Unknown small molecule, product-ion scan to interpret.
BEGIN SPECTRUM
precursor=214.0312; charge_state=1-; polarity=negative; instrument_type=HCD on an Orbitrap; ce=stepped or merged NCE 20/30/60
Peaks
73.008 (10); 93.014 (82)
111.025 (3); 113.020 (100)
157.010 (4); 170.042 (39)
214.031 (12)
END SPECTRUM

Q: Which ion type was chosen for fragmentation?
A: [M-H]-
Q: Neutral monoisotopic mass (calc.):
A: 215.0394
Q: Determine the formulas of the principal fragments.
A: 170.042 C8H6F2NO-, 113.020 C6H3F2-, 93.014 C6H2F-
Q: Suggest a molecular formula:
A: C9H7F2NO3
Q: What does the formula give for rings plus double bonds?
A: 6
Q: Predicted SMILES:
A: O=C(O)CNC(=O)c1cc(F)cc(F)c1
Q: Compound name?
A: 2-[(3,5-difluorophenyl)formamido]acetic acid
